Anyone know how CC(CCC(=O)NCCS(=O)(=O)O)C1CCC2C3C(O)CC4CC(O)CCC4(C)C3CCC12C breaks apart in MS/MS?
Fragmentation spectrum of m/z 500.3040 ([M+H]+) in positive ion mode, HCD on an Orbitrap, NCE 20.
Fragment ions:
464.283	100;
126.021	17;
208.063	15;
339.267	14;
201.163	12;
215.179	9;
175.148	8;
288.126	7;
189.163	7;
161.132	6;
149.132	4;
302.142	3;
135.116	3;
321.258	3
